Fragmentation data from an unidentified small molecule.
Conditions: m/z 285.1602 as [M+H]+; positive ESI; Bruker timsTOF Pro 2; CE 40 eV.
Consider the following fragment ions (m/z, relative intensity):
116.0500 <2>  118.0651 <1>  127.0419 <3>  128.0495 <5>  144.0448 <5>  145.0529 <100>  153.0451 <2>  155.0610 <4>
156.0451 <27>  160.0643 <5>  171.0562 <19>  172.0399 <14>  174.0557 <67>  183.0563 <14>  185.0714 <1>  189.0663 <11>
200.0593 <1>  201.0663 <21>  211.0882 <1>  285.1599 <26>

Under [M+H]+, neutral M equals 285.1602 - 1.0073 = 284.1529 Da.
At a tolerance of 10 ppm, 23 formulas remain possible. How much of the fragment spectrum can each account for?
C8H22FN6O2P +1.2 ppm, 98%
C17H20N2O2 +1.6 ppm, 100%
C12H21ClN6 +4.6 ppm, 94%
The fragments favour C17H20N2O2 (+1.6 ppm; RDBE 9).
Observed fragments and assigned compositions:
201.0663 C11H9N2O2+, loss of C6H12
189.0663 C10H9N2O2+, loss of C7H12
183.0563 C11H7N2O+, loss of C6H14O
174.0557 C10H8NO2+, loss of C7H13N
172.0399 C10H6NO2+, loss of C7H15N
171.0562 C10H7N2O+, loss of C7H14O
160.0643 C9H8N2O+, loss of C8H13O
156.0451 C10H6NO+, loss of C7H15NO
145.0529 C9H7NO+, loss of C8H14NO
Candidate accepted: C1(C(C)(C)CNC(=O)c2cccc3cc(O)ncc23)CC1, C17H20N2O2.
